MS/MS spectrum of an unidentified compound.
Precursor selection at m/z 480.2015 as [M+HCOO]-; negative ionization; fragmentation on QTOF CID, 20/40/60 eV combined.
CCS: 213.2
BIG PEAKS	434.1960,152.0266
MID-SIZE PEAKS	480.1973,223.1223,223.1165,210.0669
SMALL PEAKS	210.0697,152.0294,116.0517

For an [M+HCOO]- ion, the uncharged species has mass 480.2015 - 44.9982 = 435.2033 Da.
formula_candidates=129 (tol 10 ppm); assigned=C21H30ClN5O3; error=-1.0 ppm; rdbe=9
Fragment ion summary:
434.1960 C21H29ClN5O3-, loss of formic acid from the adduct (CH2O2)
210.0697 C11H13ClNO-, loss of C11H18N4O4
152.0266 C8H7ClN-, loss of C14H24N4O5
What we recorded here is N-[2-(4-chlorophenyl)-2-(morpholin-4-yl)ethyl]-4-(2-oxoimidazolidin-1-yl)piperidine-1-carboxamide, with formula C21H30ClN5O3 and SMILES O=C(NCC(c1ccc(Cl)cc1)N1CCOCC1)N1CCC(N2CCNC2=O)CC1.
